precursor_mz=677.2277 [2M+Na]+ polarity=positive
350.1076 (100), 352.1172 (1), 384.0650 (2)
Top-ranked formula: C18H15F2N3O
Report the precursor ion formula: C36H30F4N6NaO2+
Peak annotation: 350.1076 C18H15F2N3NaO+
Which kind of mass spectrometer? Bruker timsTOF Pro 2
Energy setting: 40 eV
CCS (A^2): 244.9
